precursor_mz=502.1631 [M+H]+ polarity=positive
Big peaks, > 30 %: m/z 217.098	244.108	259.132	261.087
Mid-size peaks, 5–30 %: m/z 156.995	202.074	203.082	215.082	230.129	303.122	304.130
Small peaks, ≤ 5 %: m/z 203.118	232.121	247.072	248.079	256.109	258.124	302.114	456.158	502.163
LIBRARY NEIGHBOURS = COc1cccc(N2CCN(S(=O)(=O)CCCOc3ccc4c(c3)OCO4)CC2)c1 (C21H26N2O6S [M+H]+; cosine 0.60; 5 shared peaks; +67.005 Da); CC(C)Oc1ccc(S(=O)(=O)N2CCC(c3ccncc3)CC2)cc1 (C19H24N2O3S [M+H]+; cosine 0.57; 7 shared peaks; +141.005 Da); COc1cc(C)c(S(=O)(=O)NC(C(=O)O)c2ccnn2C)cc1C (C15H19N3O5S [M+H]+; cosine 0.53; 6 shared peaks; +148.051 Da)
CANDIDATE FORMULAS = C21H25ClN9O2P (+0.2 ppm), C15H26F2N7O8P (+1.9 ppm), C24H27N3O7S (-2.3 ppm); 181 CHNOPSFCl formulas within 5 ppm
FORMULA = C24H27N3O7S
NAME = Asapiprant
SMILES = CC(C)Oc1ccc(S(=O)(=O)N2CCN(c3ccc(-c4ncco4)c(OCC(=O)O)c3)CC2)cc1
INSTRUMENT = Orbitrap ID-X
COLLISION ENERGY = NCE 45%
